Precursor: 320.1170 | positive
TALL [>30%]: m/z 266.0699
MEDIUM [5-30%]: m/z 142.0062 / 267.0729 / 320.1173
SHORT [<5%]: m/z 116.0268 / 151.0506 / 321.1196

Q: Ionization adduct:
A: [M+H]+
Q: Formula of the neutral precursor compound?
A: C16H18ClN3O2
Q: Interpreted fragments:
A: 266.0699 C12H13ClN3O2+; 142.0062 C6H5ClNO+
Q: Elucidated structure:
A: Cn1cc(Cl)cc1C(=O)NCc1ccnc(OCC2CC2)c1
Q: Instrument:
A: Bruker timsTOF Pro 2
Q: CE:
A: 20 eV
Q: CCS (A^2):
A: 179.6
